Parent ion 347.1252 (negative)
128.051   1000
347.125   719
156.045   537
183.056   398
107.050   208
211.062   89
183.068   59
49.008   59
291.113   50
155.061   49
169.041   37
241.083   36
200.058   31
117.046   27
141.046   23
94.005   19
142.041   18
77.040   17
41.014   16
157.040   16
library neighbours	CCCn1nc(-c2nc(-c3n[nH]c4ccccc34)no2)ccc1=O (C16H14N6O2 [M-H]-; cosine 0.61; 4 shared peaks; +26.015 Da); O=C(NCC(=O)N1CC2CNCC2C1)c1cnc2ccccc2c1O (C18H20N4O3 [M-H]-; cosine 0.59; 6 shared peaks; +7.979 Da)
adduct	[M-H]-
candidate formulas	C18H16N6O2 (-2.9 ppm), C20H25ClOS (+2.9 ppm), C13H27F2O4PS (-3.2 ppm), C13H24F3O5P (+3.2 ppm), C12H21ClF4N4O (-4.4 ppm); 44 CHNOPSFCl formulas within 5 ppm
formula	C18H16N6O2
precursor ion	C18H15N6O2-
groups	ester, benzene ring, pyridine
smiles	CC1=C(C(=O)OCc2ccccc2)C(c2ccccn2)n2nnnc2N1
instrument	Orbitrap ID-X, MSn scans merged into one pseudo-MS2
collision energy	NCE 20/30/40/60 merged
